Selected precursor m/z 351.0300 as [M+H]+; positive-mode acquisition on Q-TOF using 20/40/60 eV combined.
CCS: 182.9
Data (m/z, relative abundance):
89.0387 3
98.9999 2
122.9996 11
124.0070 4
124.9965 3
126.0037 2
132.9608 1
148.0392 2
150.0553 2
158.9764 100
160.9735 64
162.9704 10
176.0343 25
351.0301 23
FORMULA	C16H12Cl2N2O3
SMILES	O=C1COc2ccc(C(=O)NCc3ccc(Cl)cc3Cl)cc2N1
